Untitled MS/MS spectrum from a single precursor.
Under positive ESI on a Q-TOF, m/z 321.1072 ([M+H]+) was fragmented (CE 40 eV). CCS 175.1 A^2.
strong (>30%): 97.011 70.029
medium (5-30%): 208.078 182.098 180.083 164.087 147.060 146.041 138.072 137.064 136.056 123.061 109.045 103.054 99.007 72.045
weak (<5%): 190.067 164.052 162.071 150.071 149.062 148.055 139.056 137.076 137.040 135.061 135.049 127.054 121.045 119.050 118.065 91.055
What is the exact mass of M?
320.0995
Which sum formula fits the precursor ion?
C16H18FN2O2S+
Assign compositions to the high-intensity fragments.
208.078 C11H11FNO2+; 182.098 C10H13FNO+; 164.087 C10H11FN+; 138.072 C8H9FN+; 109.045 C7H6F+; 97.011 C5H5S+; 72.045 C3H6NO+; 70.029 C3H4NO+
Fragment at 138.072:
C8H9FN+
Going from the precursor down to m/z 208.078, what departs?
C5H7NS
Diagnostic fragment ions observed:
109.045 = fluorobenzyl
Predicted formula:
C16H17FN2O2S
RDBE:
9
Moieties:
urea, benzene ring, morpholine, thiophene, aryl fluoride
Compound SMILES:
O=C(NCc1cccs1)N1CCOC(c2cccc(F)c2)C1
